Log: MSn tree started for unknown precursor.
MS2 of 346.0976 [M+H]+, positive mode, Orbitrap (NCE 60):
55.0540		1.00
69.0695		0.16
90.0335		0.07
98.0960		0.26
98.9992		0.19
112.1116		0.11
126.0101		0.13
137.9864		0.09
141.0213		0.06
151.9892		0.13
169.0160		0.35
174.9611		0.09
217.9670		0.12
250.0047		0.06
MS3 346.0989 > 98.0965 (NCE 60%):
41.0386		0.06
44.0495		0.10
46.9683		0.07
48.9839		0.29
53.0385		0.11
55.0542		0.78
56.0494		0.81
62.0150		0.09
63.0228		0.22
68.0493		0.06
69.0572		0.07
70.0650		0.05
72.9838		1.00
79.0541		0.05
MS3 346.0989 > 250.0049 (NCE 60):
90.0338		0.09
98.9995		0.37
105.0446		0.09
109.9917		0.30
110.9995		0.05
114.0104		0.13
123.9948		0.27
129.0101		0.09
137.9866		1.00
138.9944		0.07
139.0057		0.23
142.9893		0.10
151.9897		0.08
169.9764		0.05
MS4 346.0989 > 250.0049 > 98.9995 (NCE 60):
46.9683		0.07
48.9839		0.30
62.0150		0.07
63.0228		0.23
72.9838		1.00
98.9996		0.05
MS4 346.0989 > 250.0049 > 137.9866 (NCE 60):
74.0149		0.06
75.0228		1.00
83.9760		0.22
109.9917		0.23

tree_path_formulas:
C14H21ClN3O3S+ -(C8H9ClN2O3S)-> C6H12N+
C14H21ClN3O3S+ -(C7H12)-> C7H9ClN3O3S+ -(H6N3O2S)-> C7H3ClO+
Formula	C14H20ClN3O3S
Class	Benzene and substituted derivatives / Benzenesulfonamides
Smiles	CC1CCCC(C)N1NC(=O)c1ccc(Cl)c(S(N)(=O)=O)c1
Name	clopamide
